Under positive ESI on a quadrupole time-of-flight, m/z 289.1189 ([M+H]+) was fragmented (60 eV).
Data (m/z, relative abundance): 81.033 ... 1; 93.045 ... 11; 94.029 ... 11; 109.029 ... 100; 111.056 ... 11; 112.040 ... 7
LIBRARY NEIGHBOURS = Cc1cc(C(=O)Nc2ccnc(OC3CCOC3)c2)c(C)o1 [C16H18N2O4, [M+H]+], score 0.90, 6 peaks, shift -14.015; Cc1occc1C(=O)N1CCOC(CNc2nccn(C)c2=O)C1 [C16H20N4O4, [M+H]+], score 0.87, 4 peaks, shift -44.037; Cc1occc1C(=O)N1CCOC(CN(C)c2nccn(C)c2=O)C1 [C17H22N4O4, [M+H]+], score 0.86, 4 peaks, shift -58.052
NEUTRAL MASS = 288.1110
CANDIDATE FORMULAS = C12H17FN2O5 (-1.8 ppm), C15H16N2O4 (+2.1 ppm), C16H12N6 (-2.5 ppm), C9H17N6O3P (+5.7 ppm), C12H20N2O4S (-9.6 ppm); 38 CHNOPSFCl formulas within 10 ppm
FORMULA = C15H16N2O4
FRAGMENTS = 112.040 C5H6NO2+; 111.056 C5H7N2O+; 109.029 C6H5O2+; 94.029 C5H4NO+; 93.045 C5H5N2+
NAME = 2-methyl-N-[2-(oxolan-3-yloxy)pyridin-4-yl]furan-3-carboxamide
SMILES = Cc1occc1C(=O)Nc1ccnc(OC2CCOC2)c1
